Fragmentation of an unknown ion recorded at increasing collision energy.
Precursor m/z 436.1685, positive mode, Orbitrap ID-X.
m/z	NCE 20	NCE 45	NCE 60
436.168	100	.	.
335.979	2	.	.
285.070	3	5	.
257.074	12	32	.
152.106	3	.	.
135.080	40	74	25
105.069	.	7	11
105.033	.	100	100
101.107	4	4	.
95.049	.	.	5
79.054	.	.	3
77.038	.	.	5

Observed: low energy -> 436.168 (C24H26N3O3S+) base peak; high energy -> 105.033 (C7H5O+) base peak.
{"adduct": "[M+H]+", "fragments": "257.074 C14H13N2OS+, 135.080 C9H11O+, 105.069 C8H9+, 105.033 C7H5O+", "formula": "C24H25N3O3S", "smiles": "COc1ccccc1CCNC(=O)C1CCCc2sc(NC(=O)c3ccccc3)nc21"}
